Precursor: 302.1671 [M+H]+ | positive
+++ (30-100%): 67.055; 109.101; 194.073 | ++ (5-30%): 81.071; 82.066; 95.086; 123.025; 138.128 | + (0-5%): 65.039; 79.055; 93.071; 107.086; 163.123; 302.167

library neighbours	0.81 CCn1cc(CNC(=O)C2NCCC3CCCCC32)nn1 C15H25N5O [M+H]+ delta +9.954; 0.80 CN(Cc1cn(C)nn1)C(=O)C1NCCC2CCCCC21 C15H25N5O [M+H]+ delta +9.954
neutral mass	301.1590
formula	C17H20FN3O
fragments	194.073 C9H9FN3O+; 138.128 C9H16N+; 109.101 C8H13+; 81.071 C6H9+; 67.055 C5H7+
name	rac-{1-[(1R,2S)-[1,1'-bi(cyclopropane)]-2-yl]ethyl}({[5-(2-fluorophenyl)-1,2,4-oxadiazol-3-yl]methyl})amine
smiles	CC(NCc1noc(-c2ccccc2F)n1)C1CC1C1CC1
instrument	Bruker timsTOF Pro 2
collision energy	20 eV
ccs	174.9
